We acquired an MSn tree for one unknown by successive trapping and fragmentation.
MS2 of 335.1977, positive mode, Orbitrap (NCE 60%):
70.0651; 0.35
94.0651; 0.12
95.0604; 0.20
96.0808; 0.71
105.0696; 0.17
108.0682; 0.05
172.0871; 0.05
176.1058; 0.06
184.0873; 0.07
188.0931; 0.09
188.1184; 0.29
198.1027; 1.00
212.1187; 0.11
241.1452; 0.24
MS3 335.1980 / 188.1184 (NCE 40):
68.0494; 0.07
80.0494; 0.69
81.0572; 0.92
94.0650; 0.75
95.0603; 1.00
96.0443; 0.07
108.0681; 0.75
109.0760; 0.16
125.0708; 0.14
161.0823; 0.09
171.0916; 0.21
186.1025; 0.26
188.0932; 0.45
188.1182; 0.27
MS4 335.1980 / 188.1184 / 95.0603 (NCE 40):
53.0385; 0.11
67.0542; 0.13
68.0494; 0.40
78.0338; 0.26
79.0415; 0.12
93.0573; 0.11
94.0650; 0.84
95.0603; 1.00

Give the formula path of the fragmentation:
C19H23N6+, minus C8H9N3 gives C11H14N3+, minus C6H7N gives C5H7N2+
adduct: [M+H]+
formula: C19H22N6
smiles: Cc1ccnc(CN2CCC(c3nc(-c4ccccc4)n[nH]3)CC2)n1
